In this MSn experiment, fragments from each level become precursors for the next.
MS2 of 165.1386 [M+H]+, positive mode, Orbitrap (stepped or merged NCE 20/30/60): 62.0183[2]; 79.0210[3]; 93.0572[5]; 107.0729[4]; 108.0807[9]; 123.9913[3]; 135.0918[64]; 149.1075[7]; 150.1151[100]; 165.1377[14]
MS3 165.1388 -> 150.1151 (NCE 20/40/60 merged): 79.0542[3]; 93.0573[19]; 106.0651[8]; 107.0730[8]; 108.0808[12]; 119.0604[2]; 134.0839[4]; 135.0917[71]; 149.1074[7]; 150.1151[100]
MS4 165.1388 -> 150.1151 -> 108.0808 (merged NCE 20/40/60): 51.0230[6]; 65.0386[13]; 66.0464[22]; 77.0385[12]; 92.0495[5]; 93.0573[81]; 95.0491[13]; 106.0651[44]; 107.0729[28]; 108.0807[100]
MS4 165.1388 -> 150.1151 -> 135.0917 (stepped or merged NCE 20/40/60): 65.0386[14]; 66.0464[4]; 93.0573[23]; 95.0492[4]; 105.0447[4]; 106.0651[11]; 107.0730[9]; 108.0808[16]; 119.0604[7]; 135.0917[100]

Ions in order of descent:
C10H17N2+ -(CH3)-> C9H14N2+ -(C2H4N)-> C7H10N+
C10H17N2+ -(CH3)-> C9H14N2+ -(CH3)-> C8H11N2+
1. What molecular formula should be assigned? C10H16N2
2. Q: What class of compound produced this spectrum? Organonitrogen compounds / Amines
3. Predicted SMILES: CN(C)c1ccc(N(C)C)cc1
